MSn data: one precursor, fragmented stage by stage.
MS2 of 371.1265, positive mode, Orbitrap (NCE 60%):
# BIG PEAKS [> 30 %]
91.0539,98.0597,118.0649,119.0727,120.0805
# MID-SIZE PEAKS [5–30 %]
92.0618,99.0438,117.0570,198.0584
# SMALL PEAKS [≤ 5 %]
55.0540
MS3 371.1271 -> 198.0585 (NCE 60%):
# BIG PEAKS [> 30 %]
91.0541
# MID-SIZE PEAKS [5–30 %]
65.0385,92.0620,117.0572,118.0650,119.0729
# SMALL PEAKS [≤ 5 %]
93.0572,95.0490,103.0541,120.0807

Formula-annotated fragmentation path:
C16H23N2O6S+ -(C7H11NO4)-> C9H12NO2S+
- Precursor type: [M+H]+
- what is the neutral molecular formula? C16H22N2O6S
- Can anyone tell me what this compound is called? 4-{[1-(3-methanesulfonamidophenyl)ethyl]carbamoyl}oxane-4-carboxylic acid
- Structure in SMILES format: CC(NC(=O)C1(C(=O)O)CCOCC1)c1cccc(NS(C)(=O)=O)c1
